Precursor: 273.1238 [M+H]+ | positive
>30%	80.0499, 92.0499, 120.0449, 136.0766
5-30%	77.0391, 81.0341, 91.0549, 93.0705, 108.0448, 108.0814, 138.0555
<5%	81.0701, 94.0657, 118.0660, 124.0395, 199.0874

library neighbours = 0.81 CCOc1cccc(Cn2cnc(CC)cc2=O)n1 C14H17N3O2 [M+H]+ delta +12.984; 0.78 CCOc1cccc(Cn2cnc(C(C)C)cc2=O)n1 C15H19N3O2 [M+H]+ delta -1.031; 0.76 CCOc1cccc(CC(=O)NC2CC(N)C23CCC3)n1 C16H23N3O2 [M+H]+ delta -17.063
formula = C15H16N2O3
precursor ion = C15H17N2O3+
smiles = CCOc1cccc(COC(=O)c2cncc(C)c2)n1
instrument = Bruker timsTOF Pro 2
collision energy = 40 eV
ccs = 166.3
